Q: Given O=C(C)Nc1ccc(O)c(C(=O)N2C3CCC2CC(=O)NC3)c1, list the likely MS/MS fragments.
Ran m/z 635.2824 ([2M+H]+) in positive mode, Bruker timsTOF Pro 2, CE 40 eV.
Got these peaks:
# <5%
123.0902; 217.0958; 222.0649; 301.1186
# 5-30%
141.1030; 178.0523; 276.1325
# >30%
318.1443
